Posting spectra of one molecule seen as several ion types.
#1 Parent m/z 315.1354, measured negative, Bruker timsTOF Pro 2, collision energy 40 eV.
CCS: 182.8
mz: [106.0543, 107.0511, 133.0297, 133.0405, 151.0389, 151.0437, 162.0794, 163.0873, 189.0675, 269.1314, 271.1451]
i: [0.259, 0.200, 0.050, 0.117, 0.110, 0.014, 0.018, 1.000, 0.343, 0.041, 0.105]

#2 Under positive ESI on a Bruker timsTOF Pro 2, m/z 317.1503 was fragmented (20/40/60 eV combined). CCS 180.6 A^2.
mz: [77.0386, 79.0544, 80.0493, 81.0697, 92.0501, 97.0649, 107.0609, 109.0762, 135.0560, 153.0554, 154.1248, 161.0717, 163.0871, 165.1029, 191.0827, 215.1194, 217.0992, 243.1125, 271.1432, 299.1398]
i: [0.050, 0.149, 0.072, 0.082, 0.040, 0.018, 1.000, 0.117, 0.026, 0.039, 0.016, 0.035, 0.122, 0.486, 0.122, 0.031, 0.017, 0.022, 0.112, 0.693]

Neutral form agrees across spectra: 316.1427 from 315.1354 as [M-H]-; 316.1430 from 317.1503 as [M+H]+.
Neutral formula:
C17H20N2O4
Product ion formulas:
from the [M-H]- precursor, 189.0675 C10H9N2O2-, 163.0873 C9H11N2O-, 133.0405 C7H5N2O-, 107.0511 C7H7O-, 106.0543 C6H6N2-
Compound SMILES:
CCC(=O)Nc1ccc(NC(=O)C2CC=CCC2C(=O)O)cc1
